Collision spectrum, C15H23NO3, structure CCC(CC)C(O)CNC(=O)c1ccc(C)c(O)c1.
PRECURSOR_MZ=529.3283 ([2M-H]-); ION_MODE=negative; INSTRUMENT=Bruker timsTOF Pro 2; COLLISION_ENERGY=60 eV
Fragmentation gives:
(106.044, 9) C7H6O-;
(107.050, 25) C7H7O-;
(164.072, 70) C9H10NO2-;
(246.147, 8);
(262.142, 21);
(264.161, 100) C15H22NO3-
